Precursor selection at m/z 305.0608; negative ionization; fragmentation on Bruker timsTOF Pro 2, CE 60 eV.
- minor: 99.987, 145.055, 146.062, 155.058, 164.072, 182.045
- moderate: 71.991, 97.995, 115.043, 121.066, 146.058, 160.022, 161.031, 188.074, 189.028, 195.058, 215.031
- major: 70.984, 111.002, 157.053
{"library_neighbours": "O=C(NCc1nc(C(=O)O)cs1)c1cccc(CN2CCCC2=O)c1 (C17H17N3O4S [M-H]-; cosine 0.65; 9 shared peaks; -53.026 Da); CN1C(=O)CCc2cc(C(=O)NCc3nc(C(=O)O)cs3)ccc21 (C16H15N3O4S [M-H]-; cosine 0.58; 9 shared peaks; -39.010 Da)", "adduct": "[M-H]-", "candidate_formulas": "C14H14N2O4S (+2.1 ppm), C9H9F3N6O3 (-2.4 ppm), C11H12F2N2O6 (+5.7 ppm); 70 CHNOPSFCl formulas within 10 ppm", "formula": "C14H14N2O4S", "smiles": "c1ccc(COC)cc1C(=O)NCc1nc(C(=O)O)cs1"}
